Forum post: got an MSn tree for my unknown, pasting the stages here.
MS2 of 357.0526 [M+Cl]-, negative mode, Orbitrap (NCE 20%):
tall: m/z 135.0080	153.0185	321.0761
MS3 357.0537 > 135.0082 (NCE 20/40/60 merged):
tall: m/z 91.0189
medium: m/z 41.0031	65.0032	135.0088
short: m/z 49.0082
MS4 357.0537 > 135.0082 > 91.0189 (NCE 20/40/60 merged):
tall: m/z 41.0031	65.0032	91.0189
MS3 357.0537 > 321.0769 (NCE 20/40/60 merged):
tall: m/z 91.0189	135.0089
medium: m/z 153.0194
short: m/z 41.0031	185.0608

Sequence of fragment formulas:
C19H14ClO5- -(C12H11ClO2)-> C7H3O3- -(CO2)-> C6H3O-
C19H14ClO5- -(ClH)-> C19H13O5-
State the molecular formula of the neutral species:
C19H14O5
Give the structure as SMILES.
O=C(COC(=O)c1ccc(O)cc1O)c1ccc2ccccc2c1
